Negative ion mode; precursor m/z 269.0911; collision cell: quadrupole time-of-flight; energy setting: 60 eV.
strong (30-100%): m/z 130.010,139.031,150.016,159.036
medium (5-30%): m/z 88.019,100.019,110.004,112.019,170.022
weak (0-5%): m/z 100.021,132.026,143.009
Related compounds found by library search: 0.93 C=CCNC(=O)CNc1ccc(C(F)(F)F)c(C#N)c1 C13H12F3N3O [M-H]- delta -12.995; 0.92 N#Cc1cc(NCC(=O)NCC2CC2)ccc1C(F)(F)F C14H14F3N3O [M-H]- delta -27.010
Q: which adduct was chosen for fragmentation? [M-H]-
What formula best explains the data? C13H13F3N2O
Q: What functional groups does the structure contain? alcohol, aniline nitrogen, nitrile, benzene ring, trifluoromethyl
Assigned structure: C(Nc1cc(C#N)ccc1C(F)(F)F)C(O)C1CC1
